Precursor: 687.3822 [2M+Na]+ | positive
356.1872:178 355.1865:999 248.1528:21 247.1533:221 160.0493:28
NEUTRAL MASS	332.1961
FORMULA	C16H24N6O2
FRAGMENTS	355.1865 C16H24N6NaO2+; 247.1533 C11H20N4NaO+
SMILES	CCN1CCOC(CNC(=O)Cc2ccn[nH]2)C1c1nccn1C
INSTRUMENT	Bruker timsTOF Pro 2
COLLISION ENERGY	60 eV
CCS	249.4
